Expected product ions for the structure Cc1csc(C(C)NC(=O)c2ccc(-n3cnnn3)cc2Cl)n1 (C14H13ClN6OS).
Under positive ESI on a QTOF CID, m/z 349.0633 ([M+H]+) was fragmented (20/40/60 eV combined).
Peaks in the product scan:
> 30 % | 179.001 126.038 [C6H8NS+] 123.995 [C6H3ClN+]
5–30 % | 151.006
≤ 5 % | 143.065 [C6H11N2S+] 96.985 73.011
